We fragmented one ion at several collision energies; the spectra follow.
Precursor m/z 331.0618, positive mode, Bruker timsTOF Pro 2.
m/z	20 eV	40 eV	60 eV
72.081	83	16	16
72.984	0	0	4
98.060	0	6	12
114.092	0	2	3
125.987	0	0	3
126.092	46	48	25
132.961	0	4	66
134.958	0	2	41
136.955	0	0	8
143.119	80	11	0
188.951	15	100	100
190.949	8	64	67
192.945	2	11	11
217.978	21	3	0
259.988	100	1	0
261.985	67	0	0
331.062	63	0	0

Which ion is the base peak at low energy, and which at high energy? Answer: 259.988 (C10H8Cl2NO3+) and 188.951 (C7H3Cl2O2+), respectively.
{"adduct": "[M+H]+", "fragments": "259.988 C10H8Cl2NO3+; 217.978 C8H6Cl2NO2+; 188.951 C7H3Cl2O2+; 143.119 C7H15N2O+; 132.961 C5H3Cl2+; 126.092 C7H12NO+; 98.060 C5H8NO+; 72.081 C4H10N+", "formula": "C14H16Cl2N2O3", "smiles": "O=C(NCCC(=O)N1CCCC1)c1ccc(Cl)c(Cl)c1O", "name": "3,4-dichloro-2-hydroxy-N-[3-oxo-3-(pyrrolidin-1-yl)propyl]benzamide"}
